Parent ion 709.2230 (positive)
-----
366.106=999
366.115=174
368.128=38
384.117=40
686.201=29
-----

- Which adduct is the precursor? [2M+Na]+
- Based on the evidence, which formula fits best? C15H19F2N3O2S
- Any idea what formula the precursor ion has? C30H38F4N6NaO4S2+
- Which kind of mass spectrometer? Bruker timsTOF Pro 2
- Collision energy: 20/40/60 eV combined
- CCS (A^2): 235.1
